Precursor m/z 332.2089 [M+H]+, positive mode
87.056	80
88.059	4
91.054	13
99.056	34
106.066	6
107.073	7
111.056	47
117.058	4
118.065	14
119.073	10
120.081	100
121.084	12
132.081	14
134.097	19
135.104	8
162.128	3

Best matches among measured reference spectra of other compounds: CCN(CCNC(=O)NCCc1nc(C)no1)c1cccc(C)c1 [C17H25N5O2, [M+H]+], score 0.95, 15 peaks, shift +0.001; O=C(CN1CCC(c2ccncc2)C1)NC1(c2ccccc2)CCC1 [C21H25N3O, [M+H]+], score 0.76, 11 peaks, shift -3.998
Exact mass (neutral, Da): 331.2008
Q: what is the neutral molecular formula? C17H25N5O2
Peak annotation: 120.081 C8H10N+, 111.056 C5H7N2O+, 87.056 C3H7N2O+
What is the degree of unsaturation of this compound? 8
Predicted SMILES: CCN(CCNC(=O)NCCc1nc(C)no1)c1ccccc1C
MS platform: Bruker timsTOF Pro 2
CE: 60 eV
Collision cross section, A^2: 180.1
